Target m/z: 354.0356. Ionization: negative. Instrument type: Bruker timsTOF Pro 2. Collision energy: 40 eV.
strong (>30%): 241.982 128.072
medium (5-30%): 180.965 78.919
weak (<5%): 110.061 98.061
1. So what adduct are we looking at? [M-H]-
2. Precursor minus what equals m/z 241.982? C6H8O2
3. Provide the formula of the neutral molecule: C15H18BrNO4
4. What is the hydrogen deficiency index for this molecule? 7
5. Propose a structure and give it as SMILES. O=C(O)CC(NC(=O)CC1CCCO1)c1ccc(Br)cc1
